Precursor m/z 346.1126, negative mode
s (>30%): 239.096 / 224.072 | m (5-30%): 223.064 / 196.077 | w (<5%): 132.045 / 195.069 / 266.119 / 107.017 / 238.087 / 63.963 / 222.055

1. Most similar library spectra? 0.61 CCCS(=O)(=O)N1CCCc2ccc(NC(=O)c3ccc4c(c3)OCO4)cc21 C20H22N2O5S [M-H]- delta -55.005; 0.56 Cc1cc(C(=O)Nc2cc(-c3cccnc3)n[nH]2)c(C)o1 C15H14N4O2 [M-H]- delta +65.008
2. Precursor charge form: [M-H]-
3. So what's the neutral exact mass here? 347.1191
4. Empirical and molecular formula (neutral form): C18H21NO4S
5. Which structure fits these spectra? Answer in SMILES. COc1ccc(C(=O)Nc2cccc(CS(=O)(=O)C(C)C)c2)cc1
6. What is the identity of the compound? 4-methoxy-N-{3-[(propane-2-sulfonyl)methyl]phenyl}benzamide
7. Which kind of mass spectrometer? Bruker timsTOF Pro 2
8. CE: 40 eV
9. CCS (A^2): 187.7
